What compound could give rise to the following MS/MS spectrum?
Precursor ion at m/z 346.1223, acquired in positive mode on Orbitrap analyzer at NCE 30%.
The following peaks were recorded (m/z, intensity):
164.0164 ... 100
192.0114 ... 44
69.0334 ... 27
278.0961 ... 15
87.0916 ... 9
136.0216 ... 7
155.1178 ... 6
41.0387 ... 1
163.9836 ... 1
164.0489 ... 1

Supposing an [M+H]+ ion, M works out to 346.1223 - 1.0073 = 345.1150 Da.
Against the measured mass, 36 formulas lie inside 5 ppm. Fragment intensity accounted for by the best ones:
C11H18F3N3O6 +0.7 ppm, 96%
C17H19N3O3S +0.9 ppm, 100%
C14H20FN3O4S -2.4 ppm, 100%
C11H20N7O2PS +3.9 ppm, 100%
Tied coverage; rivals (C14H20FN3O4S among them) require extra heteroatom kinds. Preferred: C17H19N3O3S, +0.9 ppm, RDBE 10.
Here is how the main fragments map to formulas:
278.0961 C13H16N3O2S+, loss of C4H4O
192.0114 C9H6NO2S+, loss of C8H14N2O
164.0164 C8H6NOS+, loss of C9H14N2O2
155.1178 C8H15N2O+, loss of C9H5NO2S
136.0216 C7H6NS+, loss of C10H14N2O3
87.0916 C4H11N2+, loss of C13H9NO3S
69.0334 C4H5O+, loss of C13H15N3O2S
The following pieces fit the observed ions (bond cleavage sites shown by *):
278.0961 *N1CCN(C(=O)Cn2c(=O)sc3ccccc32)CC1
192.0114 *C(=O)Cn1c(=O)sc2ccccc21
164.0164 *Cn1c(=O)sc2ccccc21
155.1178 *N1CCN(C(=O)C2CC2)CC1
In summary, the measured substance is O=C(Cn1c(=O)sc2ccccc21)N1CCN(C(=O)C2CC2)CC1, of composition C17H19N3O3S.
